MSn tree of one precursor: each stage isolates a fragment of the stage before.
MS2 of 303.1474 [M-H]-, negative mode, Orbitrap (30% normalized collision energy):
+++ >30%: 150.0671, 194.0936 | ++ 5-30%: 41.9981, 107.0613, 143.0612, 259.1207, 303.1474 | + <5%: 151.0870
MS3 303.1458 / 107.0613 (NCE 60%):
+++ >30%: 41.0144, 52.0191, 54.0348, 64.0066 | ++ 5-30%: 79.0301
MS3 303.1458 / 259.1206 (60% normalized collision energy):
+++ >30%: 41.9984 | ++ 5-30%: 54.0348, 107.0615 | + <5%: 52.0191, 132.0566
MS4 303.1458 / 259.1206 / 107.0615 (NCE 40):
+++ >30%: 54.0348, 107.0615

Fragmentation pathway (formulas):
C15H19N4O3-, minus C9H12N2O3 gives C6H7N2-
C15H19N4O3-, minus C2H4O gives C13H15N4O2-, minus C7H8N2O2 gives C6H7N2-
1. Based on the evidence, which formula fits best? C15H20N4O3
2. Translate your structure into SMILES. Cc1noc(C)c1CNC(=O)c1n[nH]c2c1CC(C)OC2C
